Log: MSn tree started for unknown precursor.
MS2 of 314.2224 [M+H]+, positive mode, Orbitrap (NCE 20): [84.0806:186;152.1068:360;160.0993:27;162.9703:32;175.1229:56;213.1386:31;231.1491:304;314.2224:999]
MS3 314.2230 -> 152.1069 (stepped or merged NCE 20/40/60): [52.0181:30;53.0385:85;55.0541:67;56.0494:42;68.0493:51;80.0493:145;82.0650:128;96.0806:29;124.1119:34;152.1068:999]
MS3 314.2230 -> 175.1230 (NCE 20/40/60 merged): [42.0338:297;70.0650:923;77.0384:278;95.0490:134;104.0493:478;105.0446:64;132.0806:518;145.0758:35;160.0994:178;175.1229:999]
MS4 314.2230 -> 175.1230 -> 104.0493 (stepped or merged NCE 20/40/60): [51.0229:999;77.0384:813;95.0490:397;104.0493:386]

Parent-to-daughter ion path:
C19H28N3O+ -(C10H14N2)-> C9H14NO+
C19H28N3O+ -(C8H13NO)-> C11H15N2+ -(C4H9N)-> C7H6N+
Q: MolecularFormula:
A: C19H27N3O
Q: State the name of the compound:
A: 1-phenyl-4-[4-(piperidin-4-yloxy)but-2-yn-1-yl]piperazine
Q: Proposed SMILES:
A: C(#CCN1CCN(c2ccccc2)CC1)COC1CCNCC1
